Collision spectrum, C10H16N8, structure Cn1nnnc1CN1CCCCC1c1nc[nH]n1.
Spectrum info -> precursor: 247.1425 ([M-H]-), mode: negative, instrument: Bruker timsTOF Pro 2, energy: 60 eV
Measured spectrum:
> 94.0420 1.00 (C4H4N3-)
> 107.0489 0.70 (C5H5N3-)
> 120.0561 0.33 (C6H6N3-)
> 81.0336 0.28 (C3H3N3-)
> 118.0414 0.07 (C6H4N3-)
> 134.0709 0.05 (C7H8N3-)
> 119.0368 0.04 (C5H3N4-)
> 163.0992 0.03 (C8H11N4-)
CCS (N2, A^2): 154.2
